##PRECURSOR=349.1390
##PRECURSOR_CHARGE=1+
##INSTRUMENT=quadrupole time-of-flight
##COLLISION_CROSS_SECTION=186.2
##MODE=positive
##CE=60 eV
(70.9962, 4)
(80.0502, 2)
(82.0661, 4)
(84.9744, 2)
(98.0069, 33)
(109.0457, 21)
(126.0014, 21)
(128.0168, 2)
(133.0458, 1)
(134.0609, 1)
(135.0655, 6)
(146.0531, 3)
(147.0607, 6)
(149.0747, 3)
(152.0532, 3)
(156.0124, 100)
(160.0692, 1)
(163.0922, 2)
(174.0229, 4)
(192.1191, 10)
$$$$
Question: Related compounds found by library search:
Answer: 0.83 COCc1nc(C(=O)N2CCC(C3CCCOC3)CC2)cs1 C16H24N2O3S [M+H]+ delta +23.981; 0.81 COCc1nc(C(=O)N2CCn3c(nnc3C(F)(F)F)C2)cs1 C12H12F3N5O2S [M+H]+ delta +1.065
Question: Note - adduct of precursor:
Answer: [M+H]+
Question: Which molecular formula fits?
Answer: C18H21FN2O2S
Question: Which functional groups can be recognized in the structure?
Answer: amide, methoxy, benzene ring, piperidine, thiazole, aryl fluoride
Question: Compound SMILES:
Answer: COCc1nc(C(=O)N2CCC(Cc3ccc(F)cc3)CC2)cs1
